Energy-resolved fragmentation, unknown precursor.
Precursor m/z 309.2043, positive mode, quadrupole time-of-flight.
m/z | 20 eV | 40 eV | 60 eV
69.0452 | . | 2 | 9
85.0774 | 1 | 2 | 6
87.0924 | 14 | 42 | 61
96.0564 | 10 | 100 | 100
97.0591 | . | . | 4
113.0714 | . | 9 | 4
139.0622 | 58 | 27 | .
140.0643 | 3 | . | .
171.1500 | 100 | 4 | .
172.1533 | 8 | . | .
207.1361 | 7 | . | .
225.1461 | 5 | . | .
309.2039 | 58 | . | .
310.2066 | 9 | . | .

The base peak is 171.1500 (C9H19N2O+) when the collision energy is low and 96.0564 (C4H6N3+) when it is high.
Which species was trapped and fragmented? [M+H]+. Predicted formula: C14H24N6O2. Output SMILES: Cn1cnc(CNC(=O)N2CCN(C(=O)C(C)(C)C)CC2)n1. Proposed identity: 4-(2,2-dimethylpropanoyl)-N-[(1-methyl-1H-1,2,4-triazol-3-yl)methyl]piperazine-1-carboxamide.
